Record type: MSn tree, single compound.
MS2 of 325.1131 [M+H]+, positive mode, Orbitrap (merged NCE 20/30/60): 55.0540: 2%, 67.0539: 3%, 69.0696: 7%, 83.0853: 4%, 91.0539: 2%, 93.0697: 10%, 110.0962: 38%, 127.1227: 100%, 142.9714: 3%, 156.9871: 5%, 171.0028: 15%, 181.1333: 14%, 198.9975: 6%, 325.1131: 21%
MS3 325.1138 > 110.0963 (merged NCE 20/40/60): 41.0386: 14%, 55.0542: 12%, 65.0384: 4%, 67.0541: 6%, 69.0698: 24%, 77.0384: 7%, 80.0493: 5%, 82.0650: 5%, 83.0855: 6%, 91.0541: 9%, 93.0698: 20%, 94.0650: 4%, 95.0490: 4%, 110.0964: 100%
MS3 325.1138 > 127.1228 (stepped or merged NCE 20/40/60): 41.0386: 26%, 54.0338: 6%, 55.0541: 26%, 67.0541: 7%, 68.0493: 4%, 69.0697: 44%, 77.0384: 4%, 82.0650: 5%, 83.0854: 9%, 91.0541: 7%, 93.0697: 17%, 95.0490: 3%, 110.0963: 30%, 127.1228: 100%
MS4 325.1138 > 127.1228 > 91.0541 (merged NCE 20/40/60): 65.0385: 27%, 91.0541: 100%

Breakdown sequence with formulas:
C16H22ClN2OS+ -(C9H10ClNOS)-> C7H12N+
C16H22ClN2OS+ -(C9H7ClOS)-> C7H15N2+ -(H8N2)-> C7H7+
{"formula": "C16H21ClN2OS", "name": "3-[(4-chlorophenyl)sulfanyl]-N'-cycloheptylidenepropanohydrazide", "smiles": "c1(Cl)ccc(SCCC(=O)NN=C2CCCCCC2)cc1"}
